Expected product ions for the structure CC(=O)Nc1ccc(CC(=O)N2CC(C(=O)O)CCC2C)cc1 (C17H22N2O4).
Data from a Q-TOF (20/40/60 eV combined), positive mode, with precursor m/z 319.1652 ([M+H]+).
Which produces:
319.165[350] [C17H23N2O4+]
301.156[162] [C17H21N2O3+]
273.160[73] [C16H21N2O2+]
176.071[28] [C10H10NO2+]
148.076[209] [C9H10NO+]
144.102[934] [C7H14NO2+]
126.092[507] [C7H12NO+]
106.066[1000] [C7H8N+]
98.097[321] [C6H12N+]
81.070[26] [C6H9+]
79.055[31] [C6H7+]
77.039[21] [C6H5+]
CCS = 180.0
